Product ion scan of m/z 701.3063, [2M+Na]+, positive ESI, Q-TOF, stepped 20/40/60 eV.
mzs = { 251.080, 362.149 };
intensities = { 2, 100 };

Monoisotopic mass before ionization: 339.1583. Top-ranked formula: C19H21N3O3. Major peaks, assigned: 362.149 C19H21N3NaO3+. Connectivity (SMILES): Cc1ccc(-c2nc(CCNC(=O)N(C)Cc3ccco3)co2)cc1.
